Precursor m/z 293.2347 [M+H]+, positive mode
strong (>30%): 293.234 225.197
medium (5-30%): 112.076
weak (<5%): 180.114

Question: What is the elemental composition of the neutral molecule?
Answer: C16H28N4O
Question: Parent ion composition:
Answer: C16H29N4O+
Question: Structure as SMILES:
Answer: CC1CC(C)CN(CCCNC(=O)CCn2cccn2)C1
Question: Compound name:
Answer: N-[3-(3,5-dimethylpiperidin-1-yl)propyl]-3-(1H-pyrazol-1-yl)propanamide
Question: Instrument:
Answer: Bruker timsTOF Pro 2
Question: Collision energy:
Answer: 20 eV
Question: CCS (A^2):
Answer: 166.4
